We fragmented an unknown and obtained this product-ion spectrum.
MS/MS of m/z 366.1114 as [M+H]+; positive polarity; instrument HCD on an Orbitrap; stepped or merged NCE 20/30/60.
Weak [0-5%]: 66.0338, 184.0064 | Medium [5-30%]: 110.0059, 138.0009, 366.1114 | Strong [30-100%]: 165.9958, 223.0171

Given [M+H]+, one obtains M = 366.1114 - 1.0073 = 365.1041 Da.
We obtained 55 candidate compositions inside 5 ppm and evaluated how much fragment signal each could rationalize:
C14H21F2N3O2S2 -0.6 ppm, 100%
C16H19N3O5S -1.1 ppm, 100%
C10H20N7O4PS +1.7 ppm, 100%
Coverage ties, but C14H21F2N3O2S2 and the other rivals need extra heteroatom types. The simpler C16H19N3O5S is right (-1.1 ppm; RDBE 9).
Assigned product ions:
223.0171 C9H7N2O3S+, loss of C7H13NO2
165.9958 C7H4NO2S+, loss of C9H16N2O3
66.0338 C4H4N+, loss of C12H16N2O5S
Putative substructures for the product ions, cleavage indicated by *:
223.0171 *C(=O)c1cc2c(=O)n(C)c(=O)n(C)c2s1
Our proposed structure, COC(=O)C1CCN(C(=O)c2cc3c(=O)n(C)c(=O)n(C)c3s2)CC1, matches the formula C16H19N3O5S.
